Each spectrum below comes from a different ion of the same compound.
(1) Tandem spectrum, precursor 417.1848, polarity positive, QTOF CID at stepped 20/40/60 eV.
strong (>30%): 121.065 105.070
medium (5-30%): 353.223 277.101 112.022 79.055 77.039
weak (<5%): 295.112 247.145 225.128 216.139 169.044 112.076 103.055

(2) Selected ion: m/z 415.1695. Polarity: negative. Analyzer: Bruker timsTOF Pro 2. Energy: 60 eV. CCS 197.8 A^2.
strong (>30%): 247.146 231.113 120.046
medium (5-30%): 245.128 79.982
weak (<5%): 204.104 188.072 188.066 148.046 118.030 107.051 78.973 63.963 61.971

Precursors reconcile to 416.1775 from 417.1848 as [M+H]+, 416.1768 from 415.1695 as [M-H]-.
Q: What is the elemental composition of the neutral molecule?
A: C22H28N2O4S
Q: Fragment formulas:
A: from the [M-H]- precursor, 247.146 C14H19N2O2-, 245.128 C14H17N2O2-, 231.113 C13H15N2O2-, 120.046 C7H6NO-, 79.982 H2NO2S-
Q: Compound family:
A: Piperidines
Q: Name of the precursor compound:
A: N-(4-methoxybenzyl)-1-[(2-methylbenzyl)sulfonyl]piperidine-4-carboxamide
Q: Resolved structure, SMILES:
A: COc1ccc(CNC(=O)C2CCN(S(=O)(=O)Cc3ccccc3C)CC2)cc1
